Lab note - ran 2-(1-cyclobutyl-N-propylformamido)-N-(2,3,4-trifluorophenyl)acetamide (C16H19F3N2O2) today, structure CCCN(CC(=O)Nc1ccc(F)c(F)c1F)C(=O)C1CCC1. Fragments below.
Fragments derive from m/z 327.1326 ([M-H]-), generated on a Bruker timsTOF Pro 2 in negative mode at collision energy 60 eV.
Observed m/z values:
[86.004,12 86.007,3 106.010,18(C6HFN-) 112.076,5(C6H10NO-) 113.998,9 126.016,6(C6H2F2N-) 127.000,4 134.005,15(C7HFNO-) 140.109,4(C8H14NO-) 143.019,12 146.023,22(C6H3F3N-) 154.011,100(C7H2F2NO-) 167.019,8(C8H3F2NO-) 181.020,2 235.032,7(C11H5F2N2O2-)]
CCS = 176.2
